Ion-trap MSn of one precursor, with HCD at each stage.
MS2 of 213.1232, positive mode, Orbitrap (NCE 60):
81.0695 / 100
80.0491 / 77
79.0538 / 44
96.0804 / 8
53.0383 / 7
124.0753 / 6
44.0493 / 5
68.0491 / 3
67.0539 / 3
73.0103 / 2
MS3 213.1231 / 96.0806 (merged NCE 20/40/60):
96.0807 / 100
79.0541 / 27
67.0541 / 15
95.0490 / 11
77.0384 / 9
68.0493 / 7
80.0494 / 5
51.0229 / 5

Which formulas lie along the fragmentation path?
C10H17N2O3+, minus C4H7NO3 gives C6H10N+
Q: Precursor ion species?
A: [M+H]+
Q: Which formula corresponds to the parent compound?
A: C10H16N2O3
Q: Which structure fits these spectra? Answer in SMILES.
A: CC(NC(=O)N1CC2CCC1C2)C(=O)O
